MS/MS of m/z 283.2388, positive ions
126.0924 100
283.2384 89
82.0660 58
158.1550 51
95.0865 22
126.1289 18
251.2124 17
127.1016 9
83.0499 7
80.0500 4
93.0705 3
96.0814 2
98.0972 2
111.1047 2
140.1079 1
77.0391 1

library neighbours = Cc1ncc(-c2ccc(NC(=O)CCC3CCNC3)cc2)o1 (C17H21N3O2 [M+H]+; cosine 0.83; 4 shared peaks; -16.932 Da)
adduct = [M+H]+
candidate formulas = C16H30N2O2 (+2.8 ppm), C9H27FN8O (+8.3 ppm)
formula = C16H30N2O2
precursor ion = C16H31N2O2+
fragments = 251.2124 C15H27N2O+; 158.1550 C9H20NO+; 127.1016 C7H13NO+; 126.1289 C8H16N+; 126.0924 C7H12NO+; 95.0865 C7H11+; 83.0499 C5H7O+; 82.0660 C5H8N+
groups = amide; methoxy; secondary amine; piperidine
smiles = COC1(C)CC(N(C)C(=O)CC2CCNCC2)C1(C)C
instrument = Bruker timsTOF Pro 2
collision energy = 20/40/60 eV combined
ccs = 173.2
